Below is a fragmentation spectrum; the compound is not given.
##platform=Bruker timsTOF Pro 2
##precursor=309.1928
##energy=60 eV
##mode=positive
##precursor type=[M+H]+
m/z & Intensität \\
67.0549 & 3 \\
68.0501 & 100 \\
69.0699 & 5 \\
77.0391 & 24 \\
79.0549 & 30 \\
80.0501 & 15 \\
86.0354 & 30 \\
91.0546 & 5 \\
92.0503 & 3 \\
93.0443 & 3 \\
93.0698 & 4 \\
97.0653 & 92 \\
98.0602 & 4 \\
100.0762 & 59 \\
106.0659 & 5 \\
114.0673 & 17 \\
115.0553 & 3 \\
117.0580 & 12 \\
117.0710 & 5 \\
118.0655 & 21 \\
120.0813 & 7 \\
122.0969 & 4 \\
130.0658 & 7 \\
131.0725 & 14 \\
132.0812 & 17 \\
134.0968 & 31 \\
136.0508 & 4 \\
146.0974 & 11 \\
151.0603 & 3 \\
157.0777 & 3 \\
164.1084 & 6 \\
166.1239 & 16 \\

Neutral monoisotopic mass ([M+H]+): 309.1928 - 1.0073 = 308.1855 Da
Formula: C15H24N4O3, +2.2 ppm, RDBE 6 (one of 14 candidates at 10 ppm).
Breaking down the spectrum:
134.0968 C9H12N+, loss of C6H13N3O3
100.0762 C5H10NO+, loss of C10H15N3O2
97.0653 C6H9O+, loss of C9H16N4O2
86.0354 C2H4N3O+, loss of C13H21NO2
79.0549 C6H7+, loss of C9H18N4O3
77.0391 C6H5+, loss of C9H20N4O3
68.0501 C4H6N+, loss of C11H19N3O3
Annotation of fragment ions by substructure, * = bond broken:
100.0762 *C1CC(OC)CN1*
97.0653 *CC1=CCCOC1
86.0354 *c1n[nH]c(=O)n1*
It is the C15H24N4O3 compound drawn as CCn1c(C2CC(OC)CN2CC2=CCCOC2)n[nH]c1=O.
